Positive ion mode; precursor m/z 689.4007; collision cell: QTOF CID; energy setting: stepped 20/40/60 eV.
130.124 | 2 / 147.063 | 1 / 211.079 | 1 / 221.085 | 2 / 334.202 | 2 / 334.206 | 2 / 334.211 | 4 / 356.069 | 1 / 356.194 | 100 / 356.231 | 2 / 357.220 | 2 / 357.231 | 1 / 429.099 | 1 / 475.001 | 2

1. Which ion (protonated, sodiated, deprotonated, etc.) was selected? [2M+Na]+
2. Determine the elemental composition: C18H27N3O3
3. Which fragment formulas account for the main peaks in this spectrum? 356.194 C18H27N3NaO3+
4. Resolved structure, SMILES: C1C(=O)Nc2ccccc2N(C(=O)CN(CCO)CCCC)C1C
